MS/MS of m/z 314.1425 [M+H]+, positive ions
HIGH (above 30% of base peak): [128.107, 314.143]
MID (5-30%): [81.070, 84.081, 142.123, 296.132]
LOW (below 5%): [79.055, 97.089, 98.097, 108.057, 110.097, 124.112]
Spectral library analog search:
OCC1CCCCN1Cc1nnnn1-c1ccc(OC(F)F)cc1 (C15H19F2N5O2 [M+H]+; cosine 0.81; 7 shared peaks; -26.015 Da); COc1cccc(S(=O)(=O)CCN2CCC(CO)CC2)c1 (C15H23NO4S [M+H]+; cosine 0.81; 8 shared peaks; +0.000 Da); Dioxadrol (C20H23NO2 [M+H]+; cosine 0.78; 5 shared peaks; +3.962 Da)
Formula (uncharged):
C15H23NO4S
For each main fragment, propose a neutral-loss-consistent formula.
296.132 C15H22NO3S+, 142.123 C8H16NO+, 128.107 C7H14NO+, 84.081 C5H10N+, 81.070 C6H9+
Can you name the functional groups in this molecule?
sulfone; alcohol; methoxy; tertiary amine; benzene ring; piperidine
Candidate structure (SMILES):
N1(CCS(=O)(=O)c2cccc(OC)c2)CCCCC1CO
Instrument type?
Bruker timsTOF Pro 2
Which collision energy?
20/40/60 eV combined
CCS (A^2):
171.3
